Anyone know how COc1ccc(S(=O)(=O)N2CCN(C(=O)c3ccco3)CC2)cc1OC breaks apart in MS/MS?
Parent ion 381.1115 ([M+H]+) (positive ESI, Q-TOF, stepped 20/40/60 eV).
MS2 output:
strong (>30%): 95.013 137.060 153.055 201.022 381.112
medium (5-30%): 77.039 79.055 94.042 109.065 122.037 125.061 179.082
Collision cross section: 187.0
